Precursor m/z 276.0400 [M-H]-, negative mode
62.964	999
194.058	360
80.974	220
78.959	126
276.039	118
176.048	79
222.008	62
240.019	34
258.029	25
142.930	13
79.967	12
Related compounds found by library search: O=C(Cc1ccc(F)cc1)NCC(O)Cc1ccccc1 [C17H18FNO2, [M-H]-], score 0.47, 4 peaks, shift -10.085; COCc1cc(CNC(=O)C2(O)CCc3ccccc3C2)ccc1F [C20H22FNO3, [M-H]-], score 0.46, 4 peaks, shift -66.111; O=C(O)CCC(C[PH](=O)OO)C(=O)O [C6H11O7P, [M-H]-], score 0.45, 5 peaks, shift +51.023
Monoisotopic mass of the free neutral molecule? 277.0480
Molecular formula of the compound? C6H17NO7P2
Elemental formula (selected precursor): C6H16NO7P2-
Suggested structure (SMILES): O=P(O)(O)C(O)(CCCCCN)P(=O)(O)O
Which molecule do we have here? Neridronic acid
MS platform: Orbitrap ID-X, MSn scans merged into one pseudo-MS2
CE: stepped or merged NCE 20/30/40/60
